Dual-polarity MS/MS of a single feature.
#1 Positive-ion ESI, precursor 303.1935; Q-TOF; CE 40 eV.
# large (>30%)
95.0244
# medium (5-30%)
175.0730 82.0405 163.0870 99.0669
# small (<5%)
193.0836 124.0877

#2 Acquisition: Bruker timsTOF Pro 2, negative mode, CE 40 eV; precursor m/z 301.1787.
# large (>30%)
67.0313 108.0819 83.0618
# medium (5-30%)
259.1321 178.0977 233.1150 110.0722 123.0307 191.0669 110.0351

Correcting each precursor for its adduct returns 302.1862 from 303.1935 as [M+H]+; 302.1860 from 301.1787 as [M-H]-.
{"formula": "C15H22N6O", "fragments": "from the [M+H]+ precursor, 175.0730 C7H7N6+; 163.0870 C9H11N2O+; 99.0669 C3H7N4+; 95.0244 C4H3N2O+; 82.0405 C3H4N3+", "smiles": "N(Cc1ncnn1C(C)C)C(=O)c1ccnn1C1CCCC1", "name": "1-cyclopentyl-N-{[1-(propan-2-yl)-1H-1,2,4-triazol-5-yl]methyl}-1H-pyrazole-5-carboxamide"}
